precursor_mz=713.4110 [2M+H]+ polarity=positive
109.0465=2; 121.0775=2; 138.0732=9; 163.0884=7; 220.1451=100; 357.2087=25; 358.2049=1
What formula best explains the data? C20H25FN4O
Unsaturation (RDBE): 10
Structure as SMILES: C1(c2cnn(C)c2)C(CNCc2ccccc2F)CCC(=O)N1C1CC1
Instrument: Bruker timsTOF Pro 2
CE: stepped 20/40/60 eV
Collision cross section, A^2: 266.7
